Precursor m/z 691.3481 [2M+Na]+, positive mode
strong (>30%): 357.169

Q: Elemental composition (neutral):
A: C20H22N4O
Q: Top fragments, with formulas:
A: 357.169 C20H22N4NaO+
Q: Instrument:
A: Bruker timsTOF Pro 2
Q: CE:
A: 40 eV
Q: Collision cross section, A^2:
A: 248.4
